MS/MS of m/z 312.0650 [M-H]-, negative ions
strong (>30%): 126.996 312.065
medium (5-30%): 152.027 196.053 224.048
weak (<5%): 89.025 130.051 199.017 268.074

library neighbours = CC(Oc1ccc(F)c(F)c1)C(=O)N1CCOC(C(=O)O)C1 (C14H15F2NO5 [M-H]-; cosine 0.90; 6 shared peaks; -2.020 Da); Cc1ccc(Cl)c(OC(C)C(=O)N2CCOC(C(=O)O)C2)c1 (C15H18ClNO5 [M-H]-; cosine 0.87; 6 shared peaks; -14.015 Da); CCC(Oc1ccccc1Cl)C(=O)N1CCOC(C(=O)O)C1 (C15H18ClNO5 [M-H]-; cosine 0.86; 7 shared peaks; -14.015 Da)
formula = C14H16ClNO5
precursor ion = C14H15ClNO5-
fragments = 224.048 C11H11ClNO2-, 196.053 C10H11ClNO-, 152.027 C8H7ClN-, 130.051 C5H8NO3-, 126.996 C6H4ClO-
rdbe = 7
smiles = CC(Oc1ccc(Cl)cc1)C(=O)N1CCOC(C(=O)O)C1
name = 4-[2-(4-chlorophenoxy)propanoyl]morpholine-2-carboxylic acid
instrument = Bruker timsTOF Pro 2
collision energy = 20 eV
ccs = 170.9
